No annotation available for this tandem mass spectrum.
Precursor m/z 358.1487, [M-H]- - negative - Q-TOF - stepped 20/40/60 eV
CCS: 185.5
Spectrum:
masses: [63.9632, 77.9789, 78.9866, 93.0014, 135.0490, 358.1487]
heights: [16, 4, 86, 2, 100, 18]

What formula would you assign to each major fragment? 135.0490 C5H11O2S-, 78.9866 CH3O2S-, 77.9789 CH2O2S-, 63.9632 O2S-. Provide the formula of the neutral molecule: C20H25NO3S. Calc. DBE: 9. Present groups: amide, benzene ring. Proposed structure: CC(C)CS(=O)(=O)CC(=O)NC(C)(c1ccccc1)c1ccccc1.
